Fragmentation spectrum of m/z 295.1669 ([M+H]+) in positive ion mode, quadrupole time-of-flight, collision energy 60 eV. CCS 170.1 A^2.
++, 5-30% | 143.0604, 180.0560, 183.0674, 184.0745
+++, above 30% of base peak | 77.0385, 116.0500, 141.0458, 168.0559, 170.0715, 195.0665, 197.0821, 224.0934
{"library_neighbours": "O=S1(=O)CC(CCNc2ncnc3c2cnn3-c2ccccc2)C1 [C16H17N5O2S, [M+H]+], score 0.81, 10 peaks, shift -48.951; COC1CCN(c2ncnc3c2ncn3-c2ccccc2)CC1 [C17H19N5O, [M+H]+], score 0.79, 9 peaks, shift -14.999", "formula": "C16H18N6", "diagnostic_ions": "77.0385 = phenyl", "smiles": "c1ccc(-n2ncc3c(N4CCCNCC4)ncnc32)cc1"}
